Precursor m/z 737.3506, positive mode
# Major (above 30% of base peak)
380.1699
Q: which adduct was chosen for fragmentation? [2M+Na]+
Assigned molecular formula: C18H23N5O3
Total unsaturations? 10
Instrument: Bruker timsTOF Pro 2
Collision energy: 40 eV
Collision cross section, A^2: 271.0
